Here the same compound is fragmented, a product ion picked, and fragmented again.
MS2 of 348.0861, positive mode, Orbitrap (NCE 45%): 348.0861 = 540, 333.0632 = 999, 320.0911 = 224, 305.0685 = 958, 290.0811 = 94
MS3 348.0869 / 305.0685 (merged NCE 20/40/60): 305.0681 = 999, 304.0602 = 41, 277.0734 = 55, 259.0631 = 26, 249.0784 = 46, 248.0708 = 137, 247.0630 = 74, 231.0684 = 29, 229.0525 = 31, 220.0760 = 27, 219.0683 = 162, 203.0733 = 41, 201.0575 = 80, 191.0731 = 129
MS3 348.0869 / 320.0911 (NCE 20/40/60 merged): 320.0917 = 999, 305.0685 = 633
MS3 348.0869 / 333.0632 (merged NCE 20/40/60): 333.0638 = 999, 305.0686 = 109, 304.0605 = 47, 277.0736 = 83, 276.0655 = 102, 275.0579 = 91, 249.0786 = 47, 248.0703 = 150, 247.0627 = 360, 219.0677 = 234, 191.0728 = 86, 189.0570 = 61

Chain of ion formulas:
C20H14NO5+, minus C2H3O gives C18H11NO4+
C20H14NO5+, minus CO gives C19H14NO4+
C20H14NO5+, minus CH3 gives C19H11NO5+
ADDUCT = [M+H]+
FORMULA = C20H13NO5
CLASS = Organoheterocyclic compounds / Quinolines and derivatives
NP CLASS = Alkaloids; Tyrosine alkaloids
SMILES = Cn1c(=O)c2c3c(ccc2c2ccc4cc5c(cc4c21)OCO5)OCO3
NAME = Hydroxysanguinarine
